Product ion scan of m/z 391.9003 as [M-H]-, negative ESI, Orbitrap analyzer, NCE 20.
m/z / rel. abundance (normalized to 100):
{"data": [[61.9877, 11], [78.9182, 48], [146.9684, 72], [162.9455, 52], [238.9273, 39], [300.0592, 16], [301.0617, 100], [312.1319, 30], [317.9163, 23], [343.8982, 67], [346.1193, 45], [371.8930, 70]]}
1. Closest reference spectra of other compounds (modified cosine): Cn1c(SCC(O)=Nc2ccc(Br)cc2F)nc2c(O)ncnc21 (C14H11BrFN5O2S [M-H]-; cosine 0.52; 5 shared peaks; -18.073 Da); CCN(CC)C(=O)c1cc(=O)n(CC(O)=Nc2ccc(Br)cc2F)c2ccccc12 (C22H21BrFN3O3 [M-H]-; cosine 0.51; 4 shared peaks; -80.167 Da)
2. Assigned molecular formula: C11H9BrFN3OS3
3. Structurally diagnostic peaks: 78.9182 = bromide
4. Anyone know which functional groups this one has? amide; thioether; benzene ring; aryl fluoride; aryl bromide
5. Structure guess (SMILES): S(CC(=O)Nc1ccc(Br)cc1F)c1nc(SC)ns1
6. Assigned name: N-(4-bromo-2-fluorophenyl)-2-{[3-(methylsulfanyl)-1,2,4-thiadiazol-5-yl]sulfanyl}acetamide
